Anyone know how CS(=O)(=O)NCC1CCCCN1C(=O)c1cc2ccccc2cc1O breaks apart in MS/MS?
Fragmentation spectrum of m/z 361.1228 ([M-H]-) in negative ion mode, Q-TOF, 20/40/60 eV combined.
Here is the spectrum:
361.123	533	C18H21N2O4S-
283.146	999	C17H19N2O2-
266.119	59	C17H16NO2-
191.086	25	C7H15N2O2S-
143.051	195	C10H7O-
93.997	198	CH4NO2S-
78.973	57	HNO2S-
